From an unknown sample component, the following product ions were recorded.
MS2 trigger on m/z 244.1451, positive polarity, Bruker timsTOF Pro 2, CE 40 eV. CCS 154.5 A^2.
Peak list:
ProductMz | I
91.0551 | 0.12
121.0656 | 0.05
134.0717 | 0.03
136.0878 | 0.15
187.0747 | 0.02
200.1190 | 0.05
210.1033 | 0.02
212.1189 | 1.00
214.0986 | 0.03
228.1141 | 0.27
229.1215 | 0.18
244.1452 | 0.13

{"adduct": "[M+H]+", "neutral_losses": "CH3 (a methyl radical) to 229.1215; CH4O (methanol) to 212.1189", "formula": "C14H17N3O", "smiles": "COc1ccccc1Cc1nnc2n1CCCC2", "name": "3-[(2-methoxyphenyl)methyl]-5H,6H,7H,8H-[1,2,4]triazolo[4,3-a]pyridine"}
